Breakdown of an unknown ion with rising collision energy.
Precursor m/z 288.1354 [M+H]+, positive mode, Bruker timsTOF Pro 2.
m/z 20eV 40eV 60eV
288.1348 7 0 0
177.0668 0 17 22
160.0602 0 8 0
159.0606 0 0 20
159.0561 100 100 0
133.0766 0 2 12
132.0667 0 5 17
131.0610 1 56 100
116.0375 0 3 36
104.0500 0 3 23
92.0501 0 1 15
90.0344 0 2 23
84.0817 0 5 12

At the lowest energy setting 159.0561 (C9H7N2O+) is the base peak; at the highest, 131.0610 (C8H7N2+) is.
Exercise: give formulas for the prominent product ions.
177.0668 C9H9N2O2+; 159.0561 C9H7N2O+; 133.0766 C8H9N2+; 131.0610 C8H7N2+; 116.0375 C7H4N2+; 92.0501 C6H6N+; 84.0817 C5H10N+
Based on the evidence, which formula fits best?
C15H17N3O3
What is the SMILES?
Cn1cnc2cc(C(=O)OCC(=O)N3CCCC3)ccc21
